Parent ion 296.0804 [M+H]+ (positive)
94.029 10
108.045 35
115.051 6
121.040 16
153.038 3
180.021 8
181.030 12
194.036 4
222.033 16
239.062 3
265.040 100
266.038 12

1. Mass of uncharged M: 295.0739
2. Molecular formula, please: C11H13N5O3S
3. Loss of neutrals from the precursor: CH5N (methylamine) to 265.040
4. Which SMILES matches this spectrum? CNC(=O)NC(=O)CSc1nnc(-c2ccco2)n1C
5. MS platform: Bruker timsTOF Pro 2
6. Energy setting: stepped 20/40 eV
7. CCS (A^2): 225.4
